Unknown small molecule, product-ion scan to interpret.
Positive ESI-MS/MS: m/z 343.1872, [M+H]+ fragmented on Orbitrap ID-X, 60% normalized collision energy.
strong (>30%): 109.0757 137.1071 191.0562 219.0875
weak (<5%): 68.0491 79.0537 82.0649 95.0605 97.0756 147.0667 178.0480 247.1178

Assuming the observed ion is [M+H]+, M is 343.1872 - 1.0073 = 342.1799 Da.
Q: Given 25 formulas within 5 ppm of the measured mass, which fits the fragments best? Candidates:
C17H30N2OS2 -0.1 ppm, 99%
C12H23ClN10 +1.0 ppm, 69%
C17H22N6O2 -1.5 ppm, 100%
C16H26N2O6 +2.4 ppm, 68%
C12H25F3N6S -4.2 ppm, 97%
Coverage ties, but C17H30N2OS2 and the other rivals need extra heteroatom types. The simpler C17H22N6O2 is right (-1.5 ppm; RDBE 10).
Going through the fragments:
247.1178 C12H15N4O2+, loss of C5H8N2
219.0875 C10H11N4O2+, loss of C7H12N2
191.0562 C8H7N4O2+, loss of C9H16N2
137.1071 C8H13N2+, loss of C9H10N4O2
109.0757 C6H9N2+, loss of C11H14N4O2
Bond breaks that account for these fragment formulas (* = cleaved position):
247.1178 *CCCNc1nc2cc(C(=O)O)cnc2n1CC
219.0875 *CNc1nc2cc(C(=O)O)cnc2n1CC
137.1071 *CCCn1nc(C)cc1C
109.0757 *Cn1nc(C)cc1C
Conclusion: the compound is CCn1c(NCCCn2nc(C)cc2C)nc2cc(C(=O)O)cnc21, formula C17H22N6O2.
